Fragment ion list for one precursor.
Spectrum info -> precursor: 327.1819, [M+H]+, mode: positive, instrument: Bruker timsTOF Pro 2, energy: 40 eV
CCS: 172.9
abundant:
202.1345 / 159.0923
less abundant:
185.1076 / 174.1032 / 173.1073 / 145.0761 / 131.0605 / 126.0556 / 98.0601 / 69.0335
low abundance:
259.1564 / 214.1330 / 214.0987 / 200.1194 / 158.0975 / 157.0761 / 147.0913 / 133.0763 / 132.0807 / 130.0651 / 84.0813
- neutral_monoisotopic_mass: 326.1743
- The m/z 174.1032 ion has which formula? C10H12N3+
- Which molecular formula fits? C18H22N4O2
- Please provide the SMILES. N#Cc1ccccc1N1CCCN(C(=O)CNC(=O)C2CC2)CC1
